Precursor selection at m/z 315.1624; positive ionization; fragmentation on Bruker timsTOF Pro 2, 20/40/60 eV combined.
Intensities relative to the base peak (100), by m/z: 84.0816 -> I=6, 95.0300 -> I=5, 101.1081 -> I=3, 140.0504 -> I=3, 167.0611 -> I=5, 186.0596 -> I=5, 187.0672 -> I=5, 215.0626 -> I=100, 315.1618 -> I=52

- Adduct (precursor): [M+H]+
- From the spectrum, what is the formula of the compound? C17H19FN4O
- Fragment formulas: 215.0626 C12H8FN2O+, 187.0672 C11H8FN2+, 186.0596 C11H7FN2+, 95.0300 C6H4F+, 84.0816 C5H10N+
- To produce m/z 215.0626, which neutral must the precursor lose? C5H12N2
- Fingerprint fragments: 84.0816 = tetrahydropyridinium (piperidine type)
- In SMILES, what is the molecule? NC1CCCN(C(=O)c2cccnc2Nc2cccc(F)c2)C1
